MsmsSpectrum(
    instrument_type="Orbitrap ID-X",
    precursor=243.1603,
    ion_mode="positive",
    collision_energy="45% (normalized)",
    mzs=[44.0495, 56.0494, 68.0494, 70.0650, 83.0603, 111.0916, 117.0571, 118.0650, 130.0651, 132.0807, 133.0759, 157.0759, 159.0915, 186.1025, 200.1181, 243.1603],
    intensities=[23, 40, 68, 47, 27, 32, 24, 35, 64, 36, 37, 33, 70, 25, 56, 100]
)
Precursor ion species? [M+H]+. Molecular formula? C14H18N4. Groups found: secondary amine, aniline nitrogen, benzene ring, piperazine, pyrazole. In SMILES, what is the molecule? Cc1cc(N2CCNCC2)n(-c2ccccc2)n1.
